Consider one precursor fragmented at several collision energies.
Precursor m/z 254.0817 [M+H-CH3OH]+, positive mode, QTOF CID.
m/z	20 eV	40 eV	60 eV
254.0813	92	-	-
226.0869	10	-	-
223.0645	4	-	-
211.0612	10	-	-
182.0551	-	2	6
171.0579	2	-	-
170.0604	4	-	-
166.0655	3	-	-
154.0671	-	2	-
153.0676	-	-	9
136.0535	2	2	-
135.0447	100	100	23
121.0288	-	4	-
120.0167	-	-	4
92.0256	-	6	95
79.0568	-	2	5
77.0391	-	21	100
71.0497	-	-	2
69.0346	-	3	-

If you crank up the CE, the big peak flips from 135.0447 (C8H7O2+) to 77.0391 (C6H5+).
- Give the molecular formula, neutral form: C16H15NO4
- Record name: methyl 3-(2-methoxybenzamido)benzoate
- Compound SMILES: COC(=O)c1cccc(NC(=O)c2ccccc2OC)c1
